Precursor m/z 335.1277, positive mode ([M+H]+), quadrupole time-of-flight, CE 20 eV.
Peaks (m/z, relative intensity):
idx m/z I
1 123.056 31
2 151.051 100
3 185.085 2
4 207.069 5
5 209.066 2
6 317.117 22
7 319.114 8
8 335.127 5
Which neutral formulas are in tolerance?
C16H19ClN4O2 (+2.3 ppm), C11H24F2N2O3S2 (+2.3 ppm), C14H20F6S (+4.3 ppm), C11H25ClFN2O4P (-6.1 ppm); 76 CHNOPSFCl formulas within 10 ppm
Which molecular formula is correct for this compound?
C16H19ClN4O2
For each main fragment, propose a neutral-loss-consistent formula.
317.117 C16H18ClN4O+, 207.069 C11H12ClN2+, 151.051 C7H7N2O2+, 123.056 C6H7N2O+
Anyone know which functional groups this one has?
amide; aniline nitrogen; benzene ring; aryl chloride
Elucidated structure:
CCCNc1ccc(Cl)cc1NC(=O)Cn1nc(C)ccc1=O
